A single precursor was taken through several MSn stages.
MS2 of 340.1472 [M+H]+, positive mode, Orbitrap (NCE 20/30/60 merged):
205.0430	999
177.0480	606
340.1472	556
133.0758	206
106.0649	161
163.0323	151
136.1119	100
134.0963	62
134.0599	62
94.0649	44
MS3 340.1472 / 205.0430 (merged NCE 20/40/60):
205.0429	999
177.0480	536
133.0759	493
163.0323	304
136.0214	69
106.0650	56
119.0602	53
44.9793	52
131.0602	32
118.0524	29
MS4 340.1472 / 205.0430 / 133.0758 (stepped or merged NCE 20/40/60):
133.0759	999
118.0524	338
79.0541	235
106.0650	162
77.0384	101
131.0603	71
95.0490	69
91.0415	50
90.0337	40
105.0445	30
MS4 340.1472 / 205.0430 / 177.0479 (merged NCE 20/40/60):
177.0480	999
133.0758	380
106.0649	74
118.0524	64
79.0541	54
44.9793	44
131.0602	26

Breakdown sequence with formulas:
C19H22N3OS+, minus C9H13N gives C10H9N2OS+, minus C2OS gives C8H9N2+
C19H22N3OS+, minus C9H13N gives C10H9N2OS+, minus CO gives C9H9N2S+
FORMULA	C19H21N3OS
SMILES	Cc1cccc2[nH]c(SCC(=O)N(c3ccccc3)C(C)C)nc12
